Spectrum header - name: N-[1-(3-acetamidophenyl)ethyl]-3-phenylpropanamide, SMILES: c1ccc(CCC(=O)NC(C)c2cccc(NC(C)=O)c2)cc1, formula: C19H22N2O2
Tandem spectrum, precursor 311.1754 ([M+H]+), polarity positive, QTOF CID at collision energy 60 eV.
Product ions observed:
strong (>30%): 120.0813 103.0548
medium (5-30%): 77.0394 91.0550 93.0580 118.0656 94.0662 119.0732 93.0708 105.0705
weak (<5%): 92.0524 79.0552
